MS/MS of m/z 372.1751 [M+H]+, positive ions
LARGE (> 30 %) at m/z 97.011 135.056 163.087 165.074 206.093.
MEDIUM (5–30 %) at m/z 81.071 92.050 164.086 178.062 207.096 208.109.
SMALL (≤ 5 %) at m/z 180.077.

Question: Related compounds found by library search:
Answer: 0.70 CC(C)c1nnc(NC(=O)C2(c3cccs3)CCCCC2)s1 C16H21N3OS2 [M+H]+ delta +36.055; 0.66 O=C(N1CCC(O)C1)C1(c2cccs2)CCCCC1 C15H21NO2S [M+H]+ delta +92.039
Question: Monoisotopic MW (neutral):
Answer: 371.1667
Question: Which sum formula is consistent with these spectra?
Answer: C20H25N3O2S
Question: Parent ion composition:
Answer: C20H26N3O2S+
Question: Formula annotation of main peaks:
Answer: 206.093 C10H12N3O2+; 163.087 C9H11N2O+; 97.011 C5H5S+
Question: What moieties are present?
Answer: amide, thiophene, pyrimidine
Question: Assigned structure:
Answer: CCn1cnc2c(c1=O)CCN(C(=O)C1(c3cccs3)CCCCC1)C2
Question: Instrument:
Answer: Bruker timsTOF Pro 2
Question: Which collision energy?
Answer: 40 eV
Question: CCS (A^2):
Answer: 185.9
